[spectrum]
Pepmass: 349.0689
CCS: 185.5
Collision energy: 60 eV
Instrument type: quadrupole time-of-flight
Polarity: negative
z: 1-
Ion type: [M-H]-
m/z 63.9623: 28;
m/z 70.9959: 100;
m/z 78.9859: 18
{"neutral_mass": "350.0759", "formula": "C16H18N2O3S2", "smiles": "Cc1nc(-c2ccccc2)sc1C(=O)NC1(C)CCS(=O)(=O)C1"}
